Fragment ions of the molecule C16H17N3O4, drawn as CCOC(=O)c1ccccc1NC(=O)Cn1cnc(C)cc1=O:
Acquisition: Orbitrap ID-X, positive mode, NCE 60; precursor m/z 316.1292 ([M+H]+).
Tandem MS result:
42.0336 | 10; 55.0176 | 100; 67.0175 | 6; 84.0440 | 67; 95.0600 | 9; 106.0648 | 24; 111.0550 | 16; 123.0550 | 35;
132.0442 | 27; 141.0657 | 23; 151.0500 | 14; 187.0503 | 6
